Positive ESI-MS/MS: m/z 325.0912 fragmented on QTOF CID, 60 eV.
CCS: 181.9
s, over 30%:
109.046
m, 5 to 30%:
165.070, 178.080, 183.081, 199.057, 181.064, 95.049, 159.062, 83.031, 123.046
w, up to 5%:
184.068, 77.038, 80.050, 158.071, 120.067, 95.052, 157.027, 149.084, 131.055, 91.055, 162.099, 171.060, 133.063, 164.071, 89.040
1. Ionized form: [M+H]+
2. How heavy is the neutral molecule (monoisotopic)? 324.0832
3. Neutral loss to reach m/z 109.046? C9H12O4S
4. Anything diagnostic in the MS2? 109.046 = fluorobenzyl, 77.038 = phenyl
5. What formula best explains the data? C16H17FO4S
6. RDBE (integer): 8
7. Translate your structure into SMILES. c1c(OC)c(OC)cc(C)c1S(=O)(=O)Cc1ccccc1F
